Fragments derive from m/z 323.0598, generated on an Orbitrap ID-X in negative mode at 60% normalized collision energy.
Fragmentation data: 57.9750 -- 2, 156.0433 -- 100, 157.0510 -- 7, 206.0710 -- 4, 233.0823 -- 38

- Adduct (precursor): [M-H]-
- Anyone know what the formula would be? C16H12N4O2S
- Formula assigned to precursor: C16H11N4O2S-
- Product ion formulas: 233.0823 C14H9N4-, 157.0510 C8H5N4-, 156.0433 C8H4N4-
- what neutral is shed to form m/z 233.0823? C2H2O2S
- Enter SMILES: O=C(O)CSc1nnc2n(-c3ccccc3)c3ccccc3n12
